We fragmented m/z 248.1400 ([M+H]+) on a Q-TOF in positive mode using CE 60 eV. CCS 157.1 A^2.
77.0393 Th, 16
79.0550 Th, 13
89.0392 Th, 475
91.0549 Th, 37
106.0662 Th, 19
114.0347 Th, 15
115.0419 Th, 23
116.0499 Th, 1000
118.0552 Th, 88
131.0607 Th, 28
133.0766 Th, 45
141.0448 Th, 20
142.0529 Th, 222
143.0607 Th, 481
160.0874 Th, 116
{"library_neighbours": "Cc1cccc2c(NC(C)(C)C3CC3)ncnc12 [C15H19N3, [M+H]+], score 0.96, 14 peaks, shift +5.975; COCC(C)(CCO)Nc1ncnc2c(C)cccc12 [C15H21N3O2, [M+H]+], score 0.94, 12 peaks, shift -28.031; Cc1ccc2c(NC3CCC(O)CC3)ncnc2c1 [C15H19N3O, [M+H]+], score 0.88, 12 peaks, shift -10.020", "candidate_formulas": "C13H17N3O2 (+2.6 ppm), C11H22NO3P (-4.1 ppm), C12H22ClNO2 (-4.8 ppm), C8H18ClN7 (+6.1 ppm), C8H17F4N3O (+7.9 ppm); 6 CHNOPSFCl formulas within 10 ppm", "formula": "C13H17N3O2", "fragments": "160.0874 C9H10N3+, 143.0607 C9H7N2+, 142.0529 C9H6N2+", "name": "2-methyl-2-[(8-methylquinazolin-4-yl)amino]propane-1,3-diol", "smiles": "Cc1cccc2c(NC(C)(CO)CO)ncnc12"}
